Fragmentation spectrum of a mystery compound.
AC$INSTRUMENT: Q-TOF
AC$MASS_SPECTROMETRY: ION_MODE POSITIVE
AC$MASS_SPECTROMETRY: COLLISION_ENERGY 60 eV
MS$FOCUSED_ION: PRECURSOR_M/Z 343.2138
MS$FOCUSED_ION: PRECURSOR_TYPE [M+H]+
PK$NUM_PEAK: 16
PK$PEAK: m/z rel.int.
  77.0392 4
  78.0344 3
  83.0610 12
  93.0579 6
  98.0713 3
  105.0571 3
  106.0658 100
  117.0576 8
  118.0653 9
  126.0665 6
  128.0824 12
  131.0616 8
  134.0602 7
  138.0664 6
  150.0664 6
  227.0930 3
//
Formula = C19H26N4O2
Smiles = Cc1c(NC(=O)CCc2ccncc2)c(=O)n(C2CCCCC2)n1C
Name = N-(2-cyclohexyl-1,5-dimethyl-3-oxo-2,3-dihydro-1H-pyrazol-4-yl)-3-(pyridin-4-yl)propanamide
